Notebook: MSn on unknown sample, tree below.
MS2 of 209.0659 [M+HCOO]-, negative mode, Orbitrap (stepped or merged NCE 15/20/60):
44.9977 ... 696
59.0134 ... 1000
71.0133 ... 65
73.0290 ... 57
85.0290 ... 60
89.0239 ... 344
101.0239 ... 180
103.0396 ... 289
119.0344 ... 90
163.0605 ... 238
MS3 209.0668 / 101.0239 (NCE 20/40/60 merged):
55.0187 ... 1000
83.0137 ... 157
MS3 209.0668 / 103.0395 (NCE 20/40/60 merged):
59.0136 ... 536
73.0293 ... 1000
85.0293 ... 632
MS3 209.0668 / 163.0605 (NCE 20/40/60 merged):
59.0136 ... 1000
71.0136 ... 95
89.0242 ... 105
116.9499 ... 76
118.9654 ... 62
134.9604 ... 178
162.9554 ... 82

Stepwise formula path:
C7H13O7-, minus C3H8O4 gives C4H5O3-
C7H13O7-, minus C3H6O4 gives C4H7O3-
C7H13O7-, minus CH2O2 gives C6H11O5-
formula	C6H12O5
smiles	CC1OC(O)C(O)C(O)C1O
name	alpha-L-Rhamnose
reported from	Dipsacus azureus
